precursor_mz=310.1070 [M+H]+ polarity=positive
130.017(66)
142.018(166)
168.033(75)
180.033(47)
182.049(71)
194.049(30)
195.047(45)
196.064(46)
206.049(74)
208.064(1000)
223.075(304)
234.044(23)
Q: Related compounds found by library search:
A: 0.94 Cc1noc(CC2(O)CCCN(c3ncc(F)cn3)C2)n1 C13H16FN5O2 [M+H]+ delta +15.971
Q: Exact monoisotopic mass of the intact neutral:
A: 309.0993
Q: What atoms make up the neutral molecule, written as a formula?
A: C13H16ClN5O2
Q: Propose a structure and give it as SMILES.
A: Cc1noc(CC2(O)CCCN(c3ncc(Cl)cn3)C2)n1
Q: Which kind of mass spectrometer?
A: Bruker timsTOF Pro 2
Q: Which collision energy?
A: 40 eV
Q: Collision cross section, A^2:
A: 165.7
